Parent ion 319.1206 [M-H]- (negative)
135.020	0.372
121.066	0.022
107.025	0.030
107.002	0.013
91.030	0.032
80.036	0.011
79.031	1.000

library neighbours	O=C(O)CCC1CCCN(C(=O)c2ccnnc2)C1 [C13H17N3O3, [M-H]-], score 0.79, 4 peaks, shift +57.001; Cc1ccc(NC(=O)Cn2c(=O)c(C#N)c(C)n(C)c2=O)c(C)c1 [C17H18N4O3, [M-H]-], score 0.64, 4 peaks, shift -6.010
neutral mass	320.1273
formula	C18H16N4O2
groups	amide; benzene ring; pyridine
smiles	Cc1ccc(Oc2ccc(NC(=O)c3ccnnc3)cn2)cc1C
instrument	Bruker timsTOF Pro 2
collision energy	60 eV
ccs	186.3
